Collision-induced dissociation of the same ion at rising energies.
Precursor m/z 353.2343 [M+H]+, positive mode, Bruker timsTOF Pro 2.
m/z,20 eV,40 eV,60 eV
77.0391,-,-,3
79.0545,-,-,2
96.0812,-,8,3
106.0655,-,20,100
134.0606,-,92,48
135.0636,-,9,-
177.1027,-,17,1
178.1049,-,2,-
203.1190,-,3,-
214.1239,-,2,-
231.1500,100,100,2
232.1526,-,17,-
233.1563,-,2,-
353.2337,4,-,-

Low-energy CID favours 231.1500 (C14H19N2O+), whereas high-energy CID favours 106.0655 (C7H8N+).
1. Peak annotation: 231.1500 C14H19N2O+; 177.1027 C10H13N2O+; 134.0606 C8H8NO+; 106.0655 C7H8N+
2. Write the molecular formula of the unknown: C21H28N4O
3. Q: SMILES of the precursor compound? CN(Cc1ccccn1)C1CCCN(Cc2ccc(C(N)=O)cc2)CC1
